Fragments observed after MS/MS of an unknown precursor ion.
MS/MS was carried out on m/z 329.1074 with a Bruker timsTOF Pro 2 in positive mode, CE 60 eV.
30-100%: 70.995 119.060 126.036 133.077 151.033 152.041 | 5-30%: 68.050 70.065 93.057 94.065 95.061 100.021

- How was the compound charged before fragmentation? [M+H]+
- Exact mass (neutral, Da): 328.0994
- Composition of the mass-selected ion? C16H17N4O2S+
- Determine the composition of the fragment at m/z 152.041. C7H8N2S+
- Anyone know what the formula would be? C16H16N4O2S
- RDB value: 11
- Predicted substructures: aniline nitrogen, benzene ring, thiazole
- Write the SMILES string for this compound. CN(c1nc(Cn2c(-c3ccccc3)noc2=O)cs1)C1CC1
